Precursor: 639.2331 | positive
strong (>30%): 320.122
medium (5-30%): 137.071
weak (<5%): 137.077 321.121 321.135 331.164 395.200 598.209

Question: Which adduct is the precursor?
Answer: [2M+H]+
Question: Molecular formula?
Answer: C13H16F3N3O3
Question: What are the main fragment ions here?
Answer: 320.122 C13H17F3N3O3+, 137.071 C7H9N2O+
Question: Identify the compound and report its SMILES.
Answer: CC(C)c1cc(C(=O)N2CC(C(=O)O)C(C(F)(F)F)C2)n[nH]1
Question: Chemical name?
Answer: (3S,4S)-1-[5-(propan-2-yl)-1H-pyrazole-3-carbonyl]-4-(trifluoromethyl)pyrrolidine-3-carboxylic acid
Question: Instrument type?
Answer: Bruker timsTOF Pro 2
Question: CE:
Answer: 20/40/60 eV combined
Question: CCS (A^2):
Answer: 235.8
